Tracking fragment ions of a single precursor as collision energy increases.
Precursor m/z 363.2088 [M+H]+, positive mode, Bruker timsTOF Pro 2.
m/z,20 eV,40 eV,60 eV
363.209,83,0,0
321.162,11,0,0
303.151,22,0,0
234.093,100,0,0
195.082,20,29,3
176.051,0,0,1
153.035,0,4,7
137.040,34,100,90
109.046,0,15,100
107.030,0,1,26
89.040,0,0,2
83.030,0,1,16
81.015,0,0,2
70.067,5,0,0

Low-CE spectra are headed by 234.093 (C13H13FNO2+); high-CE spectra are headed by 109.046 (C7H6F+).
{"fragments": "321.162 C17H22FN2O3+, 303.151 C17H20FN2O2+, 234.093 C13H13FNO2+, 195.082 C11H12FO2+, 137.040 C8H6FO+, 109.046 C7H6F+, 107.030 C7H4F+", "formula": "C20H27FN2O3", "name": "1-{4-fluoro-3-[(propan-2-yloxy)methyl]benzoyl}-3-(pyrrolidine-1-carbonyl)pyrrolidine", "smiles": "CC(C)OCc1cc(C(=O)N2CCC(C(=O)N3CCCC3)C2)ccc1F"}
